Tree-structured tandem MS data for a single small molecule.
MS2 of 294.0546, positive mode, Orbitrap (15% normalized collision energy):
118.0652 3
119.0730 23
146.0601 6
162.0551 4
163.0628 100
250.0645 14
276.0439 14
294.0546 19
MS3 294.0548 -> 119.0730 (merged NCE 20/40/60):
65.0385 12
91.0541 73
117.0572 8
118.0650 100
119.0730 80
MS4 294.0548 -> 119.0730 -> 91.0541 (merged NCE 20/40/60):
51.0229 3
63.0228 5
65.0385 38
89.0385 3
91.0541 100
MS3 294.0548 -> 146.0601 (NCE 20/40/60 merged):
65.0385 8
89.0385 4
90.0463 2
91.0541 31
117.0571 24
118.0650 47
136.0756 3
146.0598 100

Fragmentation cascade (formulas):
C12H12N3O4S+ -(C4H3N2O4S)-> C8H9N+ -(CH2N)-> C7H7+
C12H12N3O4S+ -(C3H4N2O3S)-> C9H8NO+
Ionization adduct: [M+H]+
Based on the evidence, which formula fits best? C12H11N3O4S
Translate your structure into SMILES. O=C(O)c1ccc2c(c1)CCN2S(=O)(=O)c1cnc[nH]1
